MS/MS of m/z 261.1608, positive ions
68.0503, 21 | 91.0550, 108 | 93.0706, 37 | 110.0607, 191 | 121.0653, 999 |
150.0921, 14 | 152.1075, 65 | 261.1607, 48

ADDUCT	[M+H]+
FORMULA	C15H20N2O2
PRECURSOR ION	C15H21N2O2+
DIAGNOSTIC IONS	91.0550 = benzyl/tropylium
SMILES	N(C)(Cc1ccccc1OC)Cc1c(C)noc1C
INSTRUMENT	Bruker timsTOF Pro 2
COLLISION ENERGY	20 eV
